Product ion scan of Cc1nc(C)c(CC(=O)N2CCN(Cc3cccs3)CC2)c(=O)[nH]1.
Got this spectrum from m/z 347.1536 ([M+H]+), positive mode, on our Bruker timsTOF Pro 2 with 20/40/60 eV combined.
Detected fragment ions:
96.0447 12 C5H6NO+
97.0110 100 C5H5S+
137.0714 59 C7H9N2O+
165.0665 34 C8H9N2O2+
183.0955 46 C9H15N2S+
347.1545 24 C17H23N4O2S+
CCS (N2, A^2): 177.5
